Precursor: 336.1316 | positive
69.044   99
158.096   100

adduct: [M+Na]+
formula: C17H19N3O3
rdbe: 10
groups: amide; lactam; pyridine; piperidine; furan
smiles: c12cc(C(=O)N3CCCC(N4CCCC4=O)C3)oc1cccn2
instrument: Orbitrap ID-X
collision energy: NCE 60
